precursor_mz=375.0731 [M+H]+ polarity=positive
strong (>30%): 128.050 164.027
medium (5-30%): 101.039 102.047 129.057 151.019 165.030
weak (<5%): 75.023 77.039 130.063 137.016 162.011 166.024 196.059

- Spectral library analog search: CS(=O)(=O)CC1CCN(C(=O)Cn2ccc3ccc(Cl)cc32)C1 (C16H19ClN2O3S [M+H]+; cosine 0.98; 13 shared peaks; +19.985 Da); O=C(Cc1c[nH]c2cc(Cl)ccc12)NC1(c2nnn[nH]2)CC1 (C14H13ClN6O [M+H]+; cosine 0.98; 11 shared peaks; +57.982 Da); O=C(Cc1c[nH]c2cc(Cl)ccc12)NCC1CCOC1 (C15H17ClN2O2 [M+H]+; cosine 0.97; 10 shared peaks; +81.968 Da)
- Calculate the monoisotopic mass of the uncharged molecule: 374.0645
- Suggest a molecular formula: C16H14ClF3N2O3
- What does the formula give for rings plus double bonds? 9
- Predicted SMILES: O=C(Cn1ccc2ccc(Cl)cc21)N1CCC(C(=O)O)(C(F)(F)F)C1
- Which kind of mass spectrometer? Bruker timsTOF Pro 2
- Energy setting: 60 eV
- CCS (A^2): 179.7
